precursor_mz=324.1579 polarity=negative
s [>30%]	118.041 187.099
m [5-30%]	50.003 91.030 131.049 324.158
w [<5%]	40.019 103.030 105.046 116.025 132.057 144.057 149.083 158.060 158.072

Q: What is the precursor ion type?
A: [M-H]-
Q: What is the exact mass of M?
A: 325.1651
Q: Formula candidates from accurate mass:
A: C16H19N7O (+0.2 ppm), C12H24FN3O6 (+0.8 ppm), C13H28FN3OS2 (-1.9 ppm), C13H25F2N3O2S (+5.0 ppm); 18 CHNOPSFCl formulas within 5 ppm
Q: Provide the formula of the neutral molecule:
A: C16H19N7O
Q: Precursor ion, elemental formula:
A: C16H18N7O-
Q: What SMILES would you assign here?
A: CCn1cc(NC(=O)N2CCN(c3ccc(C#N)cn3)CC2)cn1
Q: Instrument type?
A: Orbitrap ID-X, MSn scans merged into one pseudo-MS2
Q: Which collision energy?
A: NCE 15/20/40/60 merged
